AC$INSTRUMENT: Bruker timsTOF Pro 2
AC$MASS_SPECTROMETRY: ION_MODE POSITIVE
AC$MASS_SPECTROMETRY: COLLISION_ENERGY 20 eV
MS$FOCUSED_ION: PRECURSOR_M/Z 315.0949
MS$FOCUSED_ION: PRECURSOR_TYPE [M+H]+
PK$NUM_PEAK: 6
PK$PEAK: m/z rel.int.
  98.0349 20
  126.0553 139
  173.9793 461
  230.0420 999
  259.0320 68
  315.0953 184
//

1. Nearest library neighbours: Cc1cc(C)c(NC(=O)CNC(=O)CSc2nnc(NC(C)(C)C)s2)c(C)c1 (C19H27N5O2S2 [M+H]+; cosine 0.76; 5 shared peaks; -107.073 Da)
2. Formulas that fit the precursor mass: C11H18Cl2F2N4 (-0.1 ppm), C12H18N4O2S2 (+1.6 ppm), C9H16F2N4O4S (+5.1 ppm); 65 CHNOPSFCl formulas within 10 ppm
3. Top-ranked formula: C12H18N4O2S2
4. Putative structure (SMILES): CC(C)(C)Nc1nnc(SCC(=O)N2CCCC2=O)s1
5. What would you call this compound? 1-(2-{[5-(tert-butylamino)-1,3,4-thiadiazol-2-yl]sulfanyl}acetyl)pyrrolidin-2-one
